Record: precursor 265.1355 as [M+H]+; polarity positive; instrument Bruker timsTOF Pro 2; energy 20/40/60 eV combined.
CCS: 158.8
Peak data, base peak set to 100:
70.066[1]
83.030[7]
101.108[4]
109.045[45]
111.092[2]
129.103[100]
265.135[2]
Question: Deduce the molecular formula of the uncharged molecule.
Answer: C14H17FN2O2
Question: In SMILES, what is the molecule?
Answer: c1(F)cccc(CC(=O)N(C)C2CCN(C)C2=O)c1
